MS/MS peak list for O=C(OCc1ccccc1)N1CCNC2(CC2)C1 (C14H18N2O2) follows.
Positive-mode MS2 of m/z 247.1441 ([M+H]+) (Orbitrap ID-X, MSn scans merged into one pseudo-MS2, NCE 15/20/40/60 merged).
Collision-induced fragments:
+++ (above 30% of base peak)	91.0540
++ (5-30%)	247.1440 203.1542 174.1151 156.0891 111.0915 97.0759 83.0602 65.0384
+ (below 5%)	112.0993 63.0228 51.0229
